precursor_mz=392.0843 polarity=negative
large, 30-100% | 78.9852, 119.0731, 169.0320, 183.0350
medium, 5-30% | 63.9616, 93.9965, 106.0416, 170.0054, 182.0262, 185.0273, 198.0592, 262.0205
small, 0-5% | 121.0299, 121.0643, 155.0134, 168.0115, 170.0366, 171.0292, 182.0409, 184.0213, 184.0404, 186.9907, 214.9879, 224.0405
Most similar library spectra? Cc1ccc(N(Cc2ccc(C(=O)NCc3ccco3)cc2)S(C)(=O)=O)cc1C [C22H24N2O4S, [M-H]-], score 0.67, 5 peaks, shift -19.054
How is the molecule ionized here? [M+HCOO]-
Top-ranked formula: C14H21NO5S2
Assign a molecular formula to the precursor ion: C15H22NO7S2-
Write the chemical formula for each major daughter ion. 262.0205 C9H12NO4S2-; 198.0592 C9H12NO2S-; 182.0409 C9H10O2S-; 169.0320 C8H9O2S-; 93.9965 CH4NO2S-; 78.9852 CH3O2S-; 63.9616 O2S-
What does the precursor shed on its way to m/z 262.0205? C6H10O3
Tentative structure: Cc1ccc(S(C)(=O)=O)cc1S(=O)(=O)N(C)CC1(O)CCC1
Instrument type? Bruker timsTOF Pro 2
Energy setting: 60 eV
CCS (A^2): 195.5
